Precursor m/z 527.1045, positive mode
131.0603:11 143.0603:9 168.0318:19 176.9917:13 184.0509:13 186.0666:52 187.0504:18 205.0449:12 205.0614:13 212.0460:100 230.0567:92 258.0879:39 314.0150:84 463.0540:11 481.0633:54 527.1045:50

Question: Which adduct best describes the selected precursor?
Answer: [M+H]+
Question: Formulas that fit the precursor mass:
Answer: C24H17ClF2N6O4 (+0.8 ppm), C15H28ClN2O14P (+1.1 ppm), C20H22ClF3N2O9 (+1.2 ppm), C29H20Cl2N4O2 (+1.7 ppm), C13H25ClF2N8O6S2 (-4.3 ppm); 338 CHNOPSFCl formulas within 5 ppm
Question: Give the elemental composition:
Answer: C24H17ClF2N6O4
Question: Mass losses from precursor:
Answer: C2H6O (ethanol) to 481.0633
Question: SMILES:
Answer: CCOC(=O)c1cnn(-c2ccccc2)c1NC(=O)c1cc2nc(-c3ccco3)cc(C(F)(F)Cl)n2n1
Question: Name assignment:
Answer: Mycro3
Question: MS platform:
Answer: Orbitrap ID-X
Question: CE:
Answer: NCE 20/45/60 merged
